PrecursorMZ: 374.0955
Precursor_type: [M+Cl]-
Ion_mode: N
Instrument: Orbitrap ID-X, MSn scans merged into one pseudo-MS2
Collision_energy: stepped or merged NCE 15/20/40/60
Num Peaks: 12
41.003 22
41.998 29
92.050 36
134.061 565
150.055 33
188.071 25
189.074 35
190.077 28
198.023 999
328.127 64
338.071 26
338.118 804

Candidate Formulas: C7H21Cl2F2N9 (-1.2 ppm), C15H21N3O4S (+2.4 ppm), C13H23FNO6P (+4.1 ppm); 30 CHNOPSFCl formulas within 5 ppm
Formula: C15H21N3O4S
Fragments: 338.118 C15H20N3O4S-; 198.023 C8H8NO3S-; 134.061 C8H8NO-; 92.050 C6H6N-
Smiles: CC(=O)Nc1ccc(S(=O)(=O)NNC(=O)C2CCCCC2)cc1
